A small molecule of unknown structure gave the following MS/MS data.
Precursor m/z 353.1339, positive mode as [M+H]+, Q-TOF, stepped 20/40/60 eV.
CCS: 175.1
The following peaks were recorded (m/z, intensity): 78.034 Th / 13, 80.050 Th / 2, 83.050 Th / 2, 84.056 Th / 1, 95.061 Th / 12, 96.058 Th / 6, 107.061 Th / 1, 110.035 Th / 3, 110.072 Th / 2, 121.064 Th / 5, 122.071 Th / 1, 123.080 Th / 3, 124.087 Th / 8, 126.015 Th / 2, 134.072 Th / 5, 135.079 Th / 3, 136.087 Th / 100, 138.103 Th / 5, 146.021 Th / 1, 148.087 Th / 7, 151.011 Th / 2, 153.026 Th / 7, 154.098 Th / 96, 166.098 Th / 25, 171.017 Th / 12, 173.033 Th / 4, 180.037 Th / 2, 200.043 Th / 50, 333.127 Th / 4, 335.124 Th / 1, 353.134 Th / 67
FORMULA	C15H15F3N6O
SMILES	Cc1nnc(C2OCCC2CNc2ccc(C(F)(F)F)c(C#N)n2)[nH]1
